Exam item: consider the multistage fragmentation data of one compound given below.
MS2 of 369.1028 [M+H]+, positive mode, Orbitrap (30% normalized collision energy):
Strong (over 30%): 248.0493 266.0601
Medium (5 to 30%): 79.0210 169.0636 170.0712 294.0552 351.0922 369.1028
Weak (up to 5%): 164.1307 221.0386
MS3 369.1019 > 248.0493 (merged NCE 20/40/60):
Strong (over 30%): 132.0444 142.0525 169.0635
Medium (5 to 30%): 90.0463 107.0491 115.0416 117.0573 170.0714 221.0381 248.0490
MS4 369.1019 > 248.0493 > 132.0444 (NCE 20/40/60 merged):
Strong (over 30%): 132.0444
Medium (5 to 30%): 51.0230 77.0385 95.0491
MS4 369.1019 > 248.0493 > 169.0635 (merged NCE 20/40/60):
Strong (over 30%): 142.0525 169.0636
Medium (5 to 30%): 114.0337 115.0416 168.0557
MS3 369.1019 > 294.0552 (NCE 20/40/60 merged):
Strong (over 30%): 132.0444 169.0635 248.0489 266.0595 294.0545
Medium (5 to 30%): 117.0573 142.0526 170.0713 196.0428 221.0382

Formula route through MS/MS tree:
C18H17N4O3S+ -(C7H7NO)-> C11H10N3O2S+ -(CH3O2S)-> C10H7N3+
FORMULA: C18H16N4O3S
CLASS: Anilides
SMILES: CS(=O)(=O)c1ccc(-c2cnc(N)c(C(=O)Nc3ccccc3)n2)cc1
